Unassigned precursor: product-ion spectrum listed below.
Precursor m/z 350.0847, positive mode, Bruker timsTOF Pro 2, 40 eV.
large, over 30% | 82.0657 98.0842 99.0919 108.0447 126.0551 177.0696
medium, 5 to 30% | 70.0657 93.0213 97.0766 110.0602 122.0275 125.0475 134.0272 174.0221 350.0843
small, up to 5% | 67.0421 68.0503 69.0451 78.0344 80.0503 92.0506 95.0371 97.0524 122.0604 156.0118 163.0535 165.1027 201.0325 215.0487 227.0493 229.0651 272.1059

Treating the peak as [M+H]+ leaves a neutral of 350.0847 - 1.0073 = 349.0774 Da.
Taking C12H19N3O5S2 from the 100 candidates at 10 ppm (+2.3 ppm error, RDBE 5).
Explaining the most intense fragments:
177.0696 C6H13N2O2S+, loss of C6H7NO3S
108.0447 C6H6NO+, loss of C6H14N2O4S2
99.0919 C5H11N2+, loss of C7H9NO5S2
98.0842 C5H10N2+, loss of C7H10NO5S2
82.0657 C5H8N+, loss of C7H12N2O5S2
Candidate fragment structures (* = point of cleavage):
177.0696 *N1CCCN(S(C)(=O)=O)CC1
108.0447 *c1cncc(OC)c1
99.0919 *N1CCCN(*)CC1
98.0842 *N1CCCN(*)CC1
The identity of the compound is COc1cncc(S(=O)(=O)N2CCCN(S(C)(=O)=O)CC2)c1, formula C12H19N3O5S2.
